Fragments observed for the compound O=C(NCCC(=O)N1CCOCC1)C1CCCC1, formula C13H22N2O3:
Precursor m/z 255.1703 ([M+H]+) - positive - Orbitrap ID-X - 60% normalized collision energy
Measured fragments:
mz,intensity,formula
55.0176,3,C3H3O+
69.0695,100,C5H9+
70.0284,5,C3H4NO+
88.0753,15,C4H10NO+
97.0644,7,C6H9O+
98.0961,5,C6H12N+
114.0546,7,C5H8NO2+
114.0910,3,C6H12NO+
142.0859,14,C7H12NO2+
